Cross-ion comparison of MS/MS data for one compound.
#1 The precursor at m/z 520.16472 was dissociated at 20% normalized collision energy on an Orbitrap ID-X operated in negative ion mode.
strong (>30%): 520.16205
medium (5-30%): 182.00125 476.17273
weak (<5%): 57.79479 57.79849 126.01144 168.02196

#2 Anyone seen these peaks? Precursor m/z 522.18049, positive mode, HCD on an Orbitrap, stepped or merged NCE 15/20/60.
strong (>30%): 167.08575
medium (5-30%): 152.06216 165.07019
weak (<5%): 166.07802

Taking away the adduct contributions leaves 521.1720 from 520.16472 as [M-H]-, 521.1732 from 522.18049 as [M+H]+.
1. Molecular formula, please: C28H28ClN3O5
2. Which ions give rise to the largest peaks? from the [M-H]- precursor, 476.17273 C27H27ClN3O3-; 182.00125 C8H5ClNO2-; 126.01144 C6H5ClN-
3. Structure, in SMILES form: O=C(COCC(=O)N1CCN(C(c2ccccc2)c2ccccc2)CC1)Nc1ccc(Cl)cc1C(=O)O
